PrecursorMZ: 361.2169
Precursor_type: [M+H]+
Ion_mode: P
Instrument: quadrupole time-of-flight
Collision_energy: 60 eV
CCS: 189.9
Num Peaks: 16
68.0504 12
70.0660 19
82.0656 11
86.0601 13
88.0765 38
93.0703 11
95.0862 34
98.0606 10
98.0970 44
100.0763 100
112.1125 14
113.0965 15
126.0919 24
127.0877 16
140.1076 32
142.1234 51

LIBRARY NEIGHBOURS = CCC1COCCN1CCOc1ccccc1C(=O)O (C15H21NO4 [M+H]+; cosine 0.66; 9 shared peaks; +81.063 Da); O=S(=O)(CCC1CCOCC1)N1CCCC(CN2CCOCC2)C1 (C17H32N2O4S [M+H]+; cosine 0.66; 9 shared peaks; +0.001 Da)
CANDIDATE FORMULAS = C17H32N2O4S (+3.7 ppm), C10H27ClF2N10 (+5.4 ppm), C23H27F3 (+8.7 ppm); 37 CHNOPSFCl formulas within 10 ppm
FORMULA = C17H32N2O4S
FRAGMENTS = 142.1234 C8H16NO+; 100.0763 C5H10NO+; 98.0970 C6H12N+
SMILES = CCC1CN(S(=O)(=O)CCC2CCOCC2)CC1N1CCOCC1
